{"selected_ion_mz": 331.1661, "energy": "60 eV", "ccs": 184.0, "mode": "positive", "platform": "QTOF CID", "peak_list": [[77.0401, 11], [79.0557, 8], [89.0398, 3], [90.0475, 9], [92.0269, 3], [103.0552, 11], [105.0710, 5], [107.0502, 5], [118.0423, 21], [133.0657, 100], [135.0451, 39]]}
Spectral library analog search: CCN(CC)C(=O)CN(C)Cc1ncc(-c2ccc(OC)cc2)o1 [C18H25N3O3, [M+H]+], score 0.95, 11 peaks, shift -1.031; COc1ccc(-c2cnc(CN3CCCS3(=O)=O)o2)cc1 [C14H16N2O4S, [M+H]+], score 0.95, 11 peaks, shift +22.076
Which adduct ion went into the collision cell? [M+H]+
State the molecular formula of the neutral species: C18H22N2O4
Translate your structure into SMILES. COC(=O)C1(NCc2ncc(-c3ccc(OC)cc3)o2)CCCC1
